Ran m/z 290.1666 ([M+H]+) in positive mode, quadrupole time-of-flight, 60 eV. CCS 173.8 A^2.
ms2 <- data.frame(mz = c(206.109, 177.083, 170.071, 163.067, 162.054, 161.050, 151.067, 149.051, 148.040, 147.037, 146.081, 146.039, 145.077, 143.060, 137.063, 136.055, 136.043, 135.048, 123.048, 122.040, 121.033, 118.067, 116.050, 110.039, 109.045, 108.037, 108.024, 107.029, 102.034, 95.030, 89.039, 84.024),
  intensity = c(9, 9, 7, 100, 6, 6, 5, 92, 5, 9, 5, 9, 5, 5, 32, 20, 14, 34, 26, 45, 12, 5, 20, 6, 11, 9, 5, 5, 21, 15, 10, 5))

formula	C16H20FN3O
smiles	c1cc(C#N)cc(F)c1N1CCN(C(=O)C(C)(C)C)CC1
